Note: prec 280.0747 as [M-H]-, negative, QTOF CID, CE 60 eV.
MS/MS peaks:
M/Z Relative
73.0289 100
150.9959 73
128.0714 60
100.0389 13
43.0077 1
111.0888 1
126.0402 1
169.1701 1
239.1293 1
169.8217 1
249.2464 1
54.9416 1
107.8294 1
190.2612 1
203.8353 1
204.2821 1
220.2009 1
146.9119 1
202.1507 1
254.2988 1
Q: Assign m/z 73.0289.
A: C3H5O2-
Q: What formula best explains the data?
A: C14H16ClNO3
Q: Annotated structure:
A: CC(C(=O)O)N(C(=O)Cc1ccc(Cl)cc1)C1CC1
Q: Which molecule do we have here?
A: 2-[2-(4-chlorophenyl)-N-cyclopropylacetamido]propanoic acid
